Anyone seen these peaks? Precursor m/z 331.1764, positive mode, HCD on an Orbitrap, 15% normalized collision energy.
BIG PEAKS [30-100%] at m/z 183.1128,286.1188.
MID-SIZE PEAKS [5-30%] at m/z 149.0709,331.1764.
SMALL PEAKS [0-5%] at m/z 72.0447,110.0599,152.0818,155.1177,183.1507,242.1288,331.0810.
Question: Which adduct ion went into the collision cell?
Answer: [M+H]+
Question: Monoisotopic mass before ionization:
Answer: 330.1692
Question: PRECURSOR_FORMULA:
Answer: C17H23N4O3+
Question: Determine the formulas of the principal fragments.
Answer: 286.1188 C15H16N3O3+; 183.1128 C9H15N2O2+; 155.1177 C8H15N2O+; 149.0709 C8H9N2O+
Question: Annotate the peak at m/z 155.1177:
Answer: C8H15N2O+
Question: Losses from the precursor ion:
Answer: C2H7N (dimethylamine or ethylamine) to 286.1188
Question: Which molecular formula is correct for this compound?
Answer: C17H22N4O3
Question: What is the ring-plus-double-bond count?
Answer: 9
Question: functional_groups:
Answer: amide, urea, benzene ring, piperidine
Question: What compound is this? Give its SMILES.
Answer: CN(C)C(=O)N1CCC(C(=O)N(C)c2nc3ccccc3o2)CC1
